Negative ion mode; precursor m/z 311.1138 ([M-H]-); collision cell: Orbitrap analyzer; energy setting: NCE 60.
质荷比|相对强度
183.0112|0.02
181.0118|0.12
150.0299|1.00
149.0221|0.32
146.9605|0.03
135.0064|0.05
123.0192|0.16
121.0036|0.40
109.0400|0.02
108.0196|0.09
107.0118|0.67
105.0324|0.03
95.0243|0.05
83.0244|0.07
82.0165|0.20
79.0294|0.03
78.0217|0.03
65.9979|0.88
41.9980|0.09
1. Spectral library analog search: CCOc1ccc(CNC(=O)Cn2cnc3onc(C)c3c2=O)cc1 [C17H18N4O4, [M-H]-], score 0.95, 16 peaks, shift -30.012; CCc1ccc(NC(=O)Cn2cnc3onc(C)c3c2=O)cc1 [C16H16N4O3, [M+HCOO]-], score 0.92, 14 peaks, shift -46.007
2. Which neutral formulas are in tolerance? C9H21FN6OS2 (+2.7 ppm), C16H16N4O3 (-3.7 ppm), C15H24Cl2F2 (-4.0 ppm), C8H18ClFN8O2 (-4.6 ppm), C16H21FO3S (+4.9 ppm); 23 CHNOPSFCl formulas within 5 ppm
3. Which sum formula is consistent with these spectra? C16H16N4O3
4. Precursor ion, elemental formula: C16H15N4O3-
5. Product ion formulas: 150.0299 C6H4N3O2-, 149.0221 C6H3N3O2-, 135.0064 C5HN3O2-, 121.0036 C5HN2O2-, 108.0196 C4H2N3O-, 107.0118 C4HN3O-, 41.9980 CNO-
6. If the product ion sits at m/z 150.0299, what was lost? C10H11NO
7. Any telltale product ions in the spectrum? 41.9980 = cyanate
8. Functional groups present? amide, benzene ring, pyrimidine
9. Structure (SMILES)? c1(C)cccc(C)c1NC(=O)Cn1cnc2onc(C)c2c1=O
10. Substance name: N-(2,6-DIMETHYLPHENYL)-2-{3-METHYL-4-OXO-4H,5H-[1,2]OXAZOLO[5,4-D]PYRIMIDIN-5-YL}ACETAMIDE
